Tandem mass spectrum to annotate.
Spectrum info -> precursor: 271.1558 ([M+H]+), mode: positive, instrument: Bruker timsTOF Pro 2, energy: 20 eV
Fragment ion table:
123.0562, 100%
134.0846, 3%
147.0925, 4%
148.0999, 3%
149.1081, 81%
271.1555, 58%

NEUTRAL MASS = 270.1481
FRAGMENTS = 149.1081 C9H13N2+, 148.0999 C9H12N2+, 147.0925 C9H11N2+, 123.0562 C6H7N2O+
FORMULA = C15H18N4O
RDBE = 9
GROUPS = amide, aniline nitrogen, benzene ring, imidazole
SMILES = CCc1nc(C(=O)N2CCN(C)c3ccccc32)c[nH]1
